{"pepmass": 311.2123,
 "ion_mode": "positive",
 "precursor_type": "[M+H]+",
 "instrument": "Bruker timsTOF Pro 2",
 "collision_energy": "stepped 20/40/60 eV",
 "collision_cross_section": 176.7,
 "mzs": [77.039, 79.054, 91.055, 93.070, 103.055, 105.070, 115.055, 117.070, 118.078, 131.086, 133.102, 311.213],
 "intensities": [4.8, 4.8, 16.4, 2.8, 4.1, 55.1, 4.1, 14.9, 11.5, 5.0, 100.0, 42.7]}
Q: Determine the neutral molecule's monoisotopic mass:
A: 310.2045
Q: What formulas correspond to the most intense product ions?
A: 133.102 C10H13+, 118.078 C9H10+, 117.070 C9H9+, 105.070 C8H9+, 91.055 C7H7+
Q: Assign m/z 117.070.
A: C9H9+
Q: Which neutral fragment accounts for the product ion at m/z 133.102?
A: C10H14N2O
Q: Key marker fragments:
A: 91.055 = benzyl/tropylium, 77.039 = phenyl
Q: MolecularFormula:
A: C20H26N2O
Q: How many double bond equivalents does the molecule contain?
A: 9
Q: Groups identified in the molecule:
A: urea; benzene ring
Q: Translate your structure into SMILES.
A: CC(C)c1ccc(CN(C)C(=O)NCCc2ccccc2)cc1
